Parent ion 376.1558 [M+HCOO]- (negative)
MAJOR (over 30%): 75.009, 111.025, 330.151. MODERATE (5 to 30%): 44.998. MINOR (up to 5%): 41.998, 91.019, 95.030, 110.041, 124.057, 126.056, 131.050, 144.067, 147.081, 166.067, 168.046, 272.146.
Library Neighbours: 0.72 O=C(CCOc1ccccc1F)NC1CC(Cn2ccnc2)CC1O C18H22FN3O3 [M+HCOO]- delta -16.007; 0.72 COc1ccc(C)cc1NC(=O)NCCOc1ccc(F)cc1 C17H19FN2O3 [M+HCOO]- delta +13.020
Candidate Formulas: C14H23ClFN5O (+0.2 ppm), C9H20F3N7O3 (-1.1 ppm), C19H22FNO3 (-2.3 ppm), C12H22FN7OS (-4.4 ppm); 21 CHNOPSFCl formulas within 5 ppm
Formula: C19H22FNO3
Fragments: 330.151 C19H21FNO3-; 272.146 C17H19FNO-; 147.081 C10H11O-; 126.056 C6H8NO2-; 124.057 C7H7FN-; 111.025 C6H4FO-
Smiles: CC(O)(CCc1ccccc1)CNC(=O)COc1ccc(F)cc1
Instrument: Orbitrap ID-X, MSn scans merged into one pseudo-MS2
Collision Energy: NCE 15/20/40/60 merged
